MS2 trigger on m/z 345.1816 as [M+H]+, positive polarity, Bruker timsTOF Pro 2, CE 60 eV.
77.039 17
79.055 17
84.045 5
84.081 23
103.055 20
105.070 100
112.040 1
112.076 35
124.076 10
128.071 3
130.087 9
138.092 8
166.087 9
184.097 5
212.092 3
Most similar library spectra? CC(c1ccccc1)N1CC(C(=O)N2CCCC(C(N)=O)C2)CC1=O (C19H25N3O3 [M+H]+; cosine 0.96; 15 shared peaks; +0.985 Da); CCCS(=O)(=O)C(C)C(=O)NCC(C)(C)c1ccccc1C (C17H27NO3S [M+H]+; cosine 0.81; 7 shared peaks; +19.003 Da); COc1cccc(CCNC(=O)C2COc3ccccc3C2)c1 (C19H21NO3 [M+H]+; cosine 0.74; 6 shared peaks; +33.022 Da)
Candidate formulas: C19H24N2O4 (+2.1 ppm), C12H29FN4O2S2 (+7.9 ppm), C13H29ClN2O6 (+8.5 ppm); 53 CHNOPSFCl formulas within 10 ppm
Predicted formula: C19H24N2O4
Structure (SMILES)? CC(c1ccccc1)N1CC(C(=O)N2CCCC(C(=O)O)C2)CC1=O
